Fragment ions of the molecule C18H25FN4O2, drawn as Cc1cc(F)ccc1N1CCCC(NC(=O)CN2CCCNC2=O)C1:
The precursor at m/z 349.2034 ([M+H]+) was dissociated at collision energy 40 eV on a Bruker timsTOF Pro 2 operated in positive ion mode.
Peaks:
Abundant (above 30% of base peak): m/z 113.0712, 192.1191
Less abundant (5-30%): m/z 141.0664
Low abundance (below 5%): m/z 164.0876, 177.0952
CCS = 182.6
